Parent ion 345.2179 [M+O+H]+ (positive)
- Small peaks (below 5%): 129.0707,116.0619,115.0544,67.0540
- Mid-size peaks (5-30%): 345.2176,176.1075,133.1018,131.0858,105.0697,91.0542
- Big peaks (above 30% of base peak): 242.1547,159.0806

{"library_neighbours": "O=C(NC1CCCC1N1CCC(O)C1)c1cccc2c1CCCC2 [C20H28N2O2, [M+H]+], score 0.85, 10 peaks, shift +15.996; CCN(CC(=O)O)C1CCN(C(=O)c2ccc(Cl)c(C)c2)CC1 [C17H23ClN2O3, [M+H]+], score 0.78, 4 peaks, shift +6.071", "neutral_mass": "328.2151", "candidate_formulas": "C15H31F3N2S (-0.9 ppm), C20H28N2O2 (+1.9 ppm), C17H32ClF3 (+3.8 ppm); 19 CHNOPSFCl formulas within 10 ppm", "formula": "C20H28N2O2", "fragments": "242.1547 C16H20NO+; 176.1075 C11H14NO+; 159.0806 C11H11O+; 133.1018 C10H13+; 131.0858 C10H11+; 116.0619 C9H8+; 105.0697 C8H9+; 91.0542 C7H7+", "rdbe": "8", "smiles": "Cc1ccc(C(=O)NC2CCCC2N2CCC(O)C2)c2c1CCC2", "name": "N-[(1R,2S)-2-(3-hydroxypyrrolidin-1-yl)cyclopentyl]-7-methyl-2,3-dihydro-1H-indene-4-carboxamide", "instrument": "Bruker timsTOF Pro 2", "collision_energy": "20/40/60 eV combined", "ccs": "188.4"}
